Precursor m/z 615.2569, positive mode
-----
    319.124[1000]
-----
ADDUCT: [2M+Na]+
NEUTRAL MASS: 296.1336
FORMULA: C15H18F2N2O2
INSTRUMENT: Bruker timsTOF Pro 2
COLLISION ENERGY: 20/40/60 eV combined
CCS: 243.3
